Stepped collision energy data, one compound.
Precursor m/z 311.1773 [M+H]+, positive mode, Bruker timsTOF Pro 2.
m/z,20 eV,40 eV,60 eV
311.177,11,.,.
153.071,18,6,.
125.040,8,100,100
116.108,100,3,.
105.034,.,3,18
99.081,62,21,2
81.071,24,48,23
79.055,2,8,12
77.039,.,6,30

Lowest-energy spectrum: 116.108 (C6H14NO+) on top. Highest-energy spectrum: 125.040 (C7H6FO+) on top.
Which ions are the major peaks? 153.071 C9H10FO+, 125.040 C7H6FO+, 116.108 C6H14NO+, 99.081 C6H11O+, 81.071 C6H9+
Determine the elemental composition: C16H23FN2O3
Proposed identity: 3-[(4-ethoxy-3-fluorophenyl)methyl]-1-(oxepan-4-yl)urea
Translate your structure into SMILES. CCOc1ccc(CNC(=O)NC2CCCOCC2)cc1F
